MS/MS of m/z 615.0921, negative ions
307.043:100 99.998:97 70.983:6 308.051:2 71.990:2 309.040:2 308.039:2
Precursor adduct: [2M-H]-
Deduce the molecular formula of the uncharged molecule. C13H13ClN4OS
Resolved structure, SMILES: C1CCC1(NC(=O)Nc1cnns1)c1ccc(Cl)cc1
Which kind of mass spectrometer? Bruker timsTOF Pro 2
Which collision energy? 20/40/60 eV combined
Collision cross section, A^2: 233.8
